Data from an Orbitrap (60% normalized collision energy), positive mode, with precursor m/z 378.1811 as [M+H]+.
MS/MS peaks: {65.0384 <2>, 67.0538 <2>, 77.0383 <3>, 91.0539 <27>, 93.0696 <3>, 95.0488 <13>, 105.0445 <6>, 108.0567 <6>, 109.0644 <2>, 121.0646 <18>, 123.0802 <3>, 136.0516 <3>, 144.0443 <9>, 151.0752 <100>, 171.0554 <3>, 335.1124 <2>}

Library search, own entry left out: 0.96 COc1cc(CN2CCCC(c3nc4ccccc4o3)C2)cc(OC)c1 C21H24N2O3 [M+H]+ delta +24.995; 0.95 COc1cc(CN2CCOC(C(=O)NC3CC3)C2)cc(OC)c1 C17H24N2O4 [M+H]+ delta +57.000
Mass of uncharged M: 377.1739
Based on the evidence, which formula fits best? C22H23N3O3
Which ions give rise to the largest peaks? 151.0752 C9H11O2+, 121.0646 C8H9O+, 95.0488 C6H7O+, 93.0696 C7H9+, 91.0539 C7H7+
What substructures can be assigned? methoxy, benzene ring, indole
Translate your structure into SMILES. CCCc1nnc(-c2cc3ccccc3n2Cc2cc(OC)cc(OC)c2)o1
